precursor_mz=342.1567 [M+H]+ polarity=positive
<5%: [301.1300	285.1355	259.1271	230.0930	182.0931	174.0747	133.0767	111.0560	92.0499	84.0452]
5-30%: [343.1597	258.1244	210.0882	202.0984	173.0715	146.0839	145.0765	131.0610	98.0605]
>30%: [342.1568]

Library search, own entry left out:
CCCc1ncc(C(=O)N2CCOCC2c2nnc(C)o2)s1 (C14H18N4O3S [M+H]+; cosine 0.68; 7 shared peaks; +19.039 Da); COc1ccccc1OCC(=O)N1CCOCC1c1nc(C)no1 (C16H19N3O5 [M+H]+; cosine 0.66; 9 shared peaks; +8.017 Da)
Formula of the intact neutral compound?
C17H19N5O3
Proposed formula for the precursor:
C17H20N5O3+
Product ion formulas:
258.1244 C14H16N3O2+; 173.0715 C10H9N2O+; 146.0839 C9H10N2+; 145.0765 C9H9N2+; 98.0605 C5H8NO+
Functional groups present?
amide; benzene ring; morpholine; imidazole
Name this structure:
1-[2-(5-methyl-1,3,4-oxadiazol-2-yl)morpholin-4-yl]-2-(2-methyl-1H-1,3-benzodiazol-1-yl)ethan-1-one
In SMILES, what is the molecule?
Cc1nnc(C2CN(C(=O)Cn3c(C)nc4ccccc43)CCO2)o1
Instrument:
Bruker timsTOF Pro 2
CE:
stepped 20/40/60 eV
CCS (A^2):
177.2
